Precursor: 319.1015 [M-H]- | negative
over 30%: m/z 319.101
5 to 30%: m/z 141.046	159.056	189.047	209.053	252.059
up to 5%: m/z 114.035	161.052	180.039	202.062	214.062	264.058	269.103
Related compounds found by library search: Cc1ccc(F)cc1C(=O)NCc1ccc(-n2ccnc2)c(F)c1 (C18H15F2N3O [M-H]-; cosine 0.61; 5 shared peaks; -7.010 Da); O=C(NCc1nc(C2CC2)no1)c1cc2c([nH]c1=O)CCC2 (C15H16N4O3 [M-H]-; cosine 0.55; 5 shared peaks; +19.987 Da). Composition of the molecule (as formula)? C15H14F2N4O2. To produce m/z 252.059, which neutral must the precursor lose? C4H5N. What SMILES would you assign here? CC(C#N)CNC(=O)c1c[nH]nc1-c1cccc(OC(F)F)c1. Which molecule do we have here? N-(2-cyano-2-methylethyl)-3-[3-(difluoromethoxy)phenyl]-1H-pyrazole-4-carboxamide. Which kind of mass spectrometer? Bruker timsTOF Pro 2. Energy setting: 20/40/60 eV combined. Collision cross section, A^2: 174.0.
